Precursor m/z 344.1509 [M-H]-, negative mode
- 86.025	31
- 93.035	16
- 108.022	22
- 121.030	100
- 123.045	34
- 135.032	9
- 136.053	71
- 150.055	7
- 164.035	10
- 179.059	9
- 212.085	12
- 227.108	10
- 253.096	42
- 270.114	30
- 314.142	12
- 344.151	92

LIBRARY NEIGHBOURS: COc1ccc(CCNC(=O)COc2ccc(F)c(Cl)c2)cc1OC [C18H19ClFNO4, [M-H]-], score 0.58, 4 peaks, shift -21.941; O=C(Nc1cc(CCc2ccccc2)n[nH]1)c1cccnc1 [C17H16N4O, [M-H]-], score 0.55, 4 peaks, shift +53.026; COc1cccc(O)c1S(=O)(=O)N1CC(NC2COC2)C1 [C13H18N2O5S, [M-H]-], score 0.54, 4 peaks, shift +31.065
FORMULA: C19H23NO5
FRAGMENTS: 253.096 C12H15NO5-, 136.053 C8H8O2-, 123.045 C7H7O2-, 121.030 C7H5O2-, 86.025 C3H4NO2-
SMILES: COc1cc(CNC(=O)C(C)(O)CO)ccc1OCc1ccccc1
INSTRUMENT: Bruker timsTOF Pro 2
COLLISION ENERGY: stepped 20/40/60 eV
CCS: 191.5
